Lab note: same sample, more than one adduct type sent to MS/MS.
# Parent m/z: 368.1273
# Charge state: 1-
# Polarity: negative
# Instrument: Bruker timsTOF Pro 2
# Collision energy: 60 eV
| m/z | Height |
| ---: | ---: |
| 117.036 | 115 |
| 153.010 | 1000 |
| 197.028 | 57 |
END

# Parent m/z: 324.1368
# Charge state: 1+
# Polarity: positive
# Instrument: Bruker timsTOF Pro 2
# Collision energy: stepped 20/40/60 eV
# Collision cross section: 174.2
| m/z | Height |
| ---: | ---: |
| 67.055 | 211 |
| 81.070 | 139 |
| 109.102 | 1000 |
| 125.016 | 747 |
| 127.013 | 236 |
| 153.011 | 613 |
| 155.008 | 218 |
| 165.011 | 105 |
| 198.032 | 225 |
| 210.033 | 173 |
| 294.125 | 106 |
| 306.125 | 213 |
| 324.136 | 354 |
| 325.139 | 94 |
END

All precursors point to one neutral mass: 323.1291 from 368.1273 as [M+HCOO]-, 323.1295 from 324.1368 as [M+H]+.
Anyone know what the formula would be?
C17H22ClNO3
For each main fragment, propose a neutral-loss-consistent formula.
from the [M+HCOO]- precursor, 153.010 C8H6ClO-, 117.036 C8H5O-
Structure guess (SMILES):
CC1CC(CCNC(=O)C2COc3ccc(Cl)cc32)CCO1
